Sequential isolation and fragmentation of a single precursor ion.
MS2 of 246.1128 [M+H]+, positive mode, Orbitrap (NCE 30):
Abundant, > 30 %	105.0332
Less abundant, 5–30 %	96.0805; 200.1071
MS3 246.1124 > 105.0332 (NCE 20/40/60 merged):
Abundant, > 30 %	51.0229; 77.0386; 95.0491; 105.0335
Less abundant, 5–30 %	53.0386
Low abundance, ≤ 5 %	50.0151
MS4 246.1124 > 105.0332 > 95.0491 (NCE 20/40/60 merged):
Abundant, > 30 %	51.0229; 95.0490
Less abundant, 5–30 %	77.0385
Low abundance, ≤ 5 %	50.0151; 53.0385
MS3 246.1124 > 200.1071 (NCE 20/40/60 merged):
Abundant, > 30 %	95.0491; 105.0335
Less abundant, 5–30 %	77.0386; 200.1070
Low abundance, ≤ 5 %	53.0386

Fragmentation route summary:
C14H16NO3+ -(C7H11NO2)-> C7H5O+
C14H16NO3+ -(CH2O2)-> C13H14NO+
Which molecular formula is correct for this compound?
C14H15NO3
Compound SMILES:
O=C(O)C1C2CCC(C2)N1C(=O)c1ccccc1
